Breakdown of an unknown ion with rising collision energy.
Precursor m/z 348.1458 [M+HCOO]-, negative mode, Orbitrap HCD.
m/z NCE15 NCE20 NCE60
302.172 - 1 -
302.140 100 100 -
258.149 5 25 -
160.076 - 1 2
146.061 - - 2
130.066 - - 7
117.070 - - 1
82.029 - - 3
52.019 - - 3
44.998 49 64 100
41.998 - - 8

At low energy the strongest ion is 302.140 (C17H20NO4-), but at high energy 44.998 (CHO2-) outgrows it.
Identify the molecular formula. C17H21NO4. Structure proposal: O=C1OC(C(=O)NCC2(O)CCCCC2)Cc2ccccc21.
